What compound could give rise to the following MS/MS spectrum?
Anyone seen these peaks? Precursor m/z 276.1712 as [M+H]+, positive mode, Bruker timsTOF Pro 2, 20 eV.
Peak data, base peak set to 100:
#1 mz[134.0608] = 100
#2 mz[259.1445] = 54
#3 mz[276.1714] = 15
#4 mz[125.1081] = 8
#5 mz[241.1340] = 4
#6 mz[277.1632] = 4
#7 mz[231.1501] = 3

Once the [M+H]+ adduct is accounted for, M = 276.1712 - 1.0073 = 275.1639 Da.
formula_candidates=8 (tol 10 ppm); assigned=C15H21N3O2; error=+2.0 ppm; rdbe=7
Observed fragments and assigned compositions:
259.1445 C15H19N2O2+, loss of ammonia (H3N)
241.1340 C15H17N2O+, loss of H5NO
231.1501 C14H19N2O+, loss of formamide (or NH3 + CO) (CH3NO)
134.0608 C8H8NO+, loss of C7H14N2O
125.1081 C7H13N2+, loss of C8H9NO2
Cleaved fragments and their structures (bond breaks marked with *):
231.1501 *CC1CCCN(C(=O)c2ccc(CN)cc2)C1
134.0608 *C(=O)c1ccc(CN)cc1
What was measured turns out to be C(=O)(c1ccc(CN)cc1)N1CCCC(CC(N)=O)C1, i.e. C15H21N3O2.
